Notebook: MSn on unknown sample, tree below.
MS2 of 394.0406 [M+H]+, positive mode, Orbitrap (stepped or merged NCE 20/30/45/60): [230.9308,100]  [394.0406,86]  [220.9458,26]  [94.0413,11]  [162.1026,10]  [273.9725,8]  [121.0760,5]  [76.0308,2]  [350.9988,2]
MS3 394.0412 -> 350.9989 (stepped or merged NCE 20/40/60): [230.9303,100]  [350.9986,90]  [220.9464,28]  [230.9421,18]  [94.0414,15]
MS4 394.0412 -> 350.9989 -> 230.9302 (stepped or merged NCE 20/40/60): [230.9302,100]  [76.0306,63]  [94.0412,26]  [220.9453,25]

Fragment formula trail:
C16H17IN3O+ -(C2H5N)-> C14H12IN2O+ -(C7H8N2)-> C7H4IO+
What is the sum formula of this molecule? C16H16IN3O. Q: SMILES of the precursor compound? O=C(c1cccc(I)c1)N1CCN(c2ccccn2)CC1.
